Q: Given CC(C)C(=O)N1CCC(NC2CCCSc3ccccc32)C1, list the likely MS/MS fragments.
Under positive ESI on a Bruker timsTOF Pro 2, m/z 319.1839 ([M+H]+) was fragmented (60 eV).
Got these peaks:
70.0654:5 87.0919:4 91.0544:59 115.0546:22 127.0548:3 128.0620:7 129.0702:33 130.0779:50 134.0188:13 135.0269:100 137.0243:6 147.0268:4 148.0339:4 161.0424:2 163.0583:3
Ion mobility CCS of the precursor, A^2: 174.4
